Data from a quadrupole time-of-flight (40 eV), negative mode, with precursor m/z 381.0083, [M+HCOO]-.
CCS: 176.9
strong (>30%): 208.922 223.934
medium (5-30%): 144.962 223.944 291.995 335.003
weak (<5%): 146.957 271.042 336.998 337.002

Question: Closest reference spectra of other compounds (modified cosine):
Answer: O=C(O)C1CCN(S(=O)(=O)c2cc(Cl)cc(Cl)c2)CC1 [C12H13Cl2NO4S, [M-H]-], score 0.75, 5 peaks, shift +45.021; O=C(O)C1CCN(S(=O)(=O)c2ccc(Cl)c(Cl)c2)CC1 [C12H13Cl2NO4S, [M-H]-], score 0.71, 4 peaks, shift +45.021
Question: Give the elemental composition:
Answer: C12H14Cl2N2O3S
Question: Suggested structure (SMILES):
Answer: CC1CN(S(=O)(=O)c2ccc(Cl)c(Cl)c2)CC1C(N)=O
Question: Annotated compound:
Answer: (3S,4S)-1-(3,4-dichlorobenzenesulfonyl)-4-methylpyrrolidine-3-carboxamide
